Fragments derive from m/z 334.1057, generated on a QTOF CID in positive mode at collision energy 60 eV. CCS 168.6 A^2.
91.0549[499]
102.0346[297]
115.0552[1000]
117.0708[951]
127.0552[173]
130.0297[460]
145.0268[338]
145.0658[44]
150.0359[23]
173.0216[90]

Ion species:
[M+H]+
Formula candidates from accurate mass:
C11H14F3N7S (+0.2 ppm), C11H21ClFNO7 (-1.9 ppm), C18H14F3NO2 (+2.3 ppm), C12H19N3O6S (-3.1 ppm), C24H12FN (+9.1 ppm); 73 CHNOPSFCl formulas within 10 ppm
What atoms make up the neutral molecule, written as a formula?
C18H14F3NO2
Which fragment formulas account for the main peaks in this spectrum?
173.0216 C8H4F3O+; 145.0268 C7H4F3+
Which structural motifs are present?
amide; benzene ring; furan; trifluoromethyl
Any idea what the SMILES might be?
O=C(NCCc1cc2ccccc2o1)c1ccccc1C(F)(F)F
